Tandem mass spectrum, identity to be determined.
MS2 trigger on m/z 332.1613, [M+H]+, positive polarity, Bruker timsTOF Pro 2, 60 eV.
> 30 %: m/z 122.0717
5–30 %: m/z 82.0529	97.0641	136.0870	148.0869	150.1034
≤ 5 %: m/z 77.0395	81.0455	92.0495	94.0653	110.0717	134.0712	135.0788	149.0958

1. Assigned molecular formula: C17H21N3O4
2. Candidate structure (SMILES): c1(OC)ccc(OCc2nnc3n2CCC(C(=O)OC)CC3)cc1
